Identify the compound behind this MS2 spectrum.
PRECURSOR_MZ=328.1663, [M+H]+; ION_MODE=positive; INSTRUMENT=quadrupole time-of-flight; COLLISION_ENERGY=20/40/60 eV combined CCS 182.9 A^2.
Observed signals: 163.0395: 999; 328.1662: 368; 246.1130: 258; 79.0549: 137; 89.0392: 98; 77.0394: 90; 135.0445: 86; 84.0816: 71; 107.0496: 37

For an [M+H]+ ion, the uncharged species has mass 328.1663 - 1.0073 = 327.1590 Da.
Considering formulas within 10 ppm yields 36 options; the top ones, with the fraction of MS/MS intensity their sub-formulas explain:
C11H21N9OS +0.1 ppm, 100%
C18H21N3O3 +2.2 ppm, 100%
C13H22ClN7O +4.9 ppm, 100%
C12H22N7O2P +5.4 ppm, 100%
C11H18FN9O2 +7.0 ppm, 100%
Candidate C18H21N3O3 preferred (+2.2 ppm, RDBE 10); candidates such as C11H21N9OS achieve the same coverage only with more heteroatom kinds.
How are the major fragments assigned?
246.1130 C14H16NO3+, loss of C4H6N2
163.0395 C9H7O3+, loss of C9H15N3
135.0445 C8H7O2+, loss of C10H15N3O
107.0496 C7H7O+, loss of C11H15N3O2
89.0392 C7H5+, loss of C11H17N3O3
84.0816 C5H10N+, loss of C13H12N2O3; tetrahydropyridinium (piperidine type)
79.0549 C6H7+, loss of C12H15N3O3
77.0394 C6H5+, loss of C12H17N3O3; phenyl
Structural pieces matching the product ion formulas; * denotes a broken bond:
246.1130 *C1CCCN(C(=O)c2ccc(CC(=O)O)cc2)C1
163.0395 *C(=O)c1ccc(CC(=O)O)cc1
135.0445 *c1ccc(CC(=O)O)cc1
107.0496 *C(=O)c1ccc(*)cc1
On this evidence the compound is 2-{4-[3-(4-methyl-1H-pyrazol-1-yl)piperidine-1-carbonyl]phenyl}acetic acid (C18H21N3O3), SMILES Cc1cnn(C2CCCN(C(=O)c3ccc(CC(=O)O)cc3)C2)c1.
